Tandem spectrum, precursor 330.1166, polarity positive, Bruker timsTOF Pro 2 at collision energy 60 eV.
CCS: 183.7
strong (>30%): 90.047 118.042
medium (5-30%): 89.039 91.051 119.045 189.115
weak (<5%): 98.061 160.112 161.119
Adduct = [M+H]+
Formula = C18H19NO3S
Groups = amide, benzene ring, pyrrolidine
Smiles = C(c1ccc(C(=O)N2CCCC2)cc1)S(=O)(=O)c1ccccc1
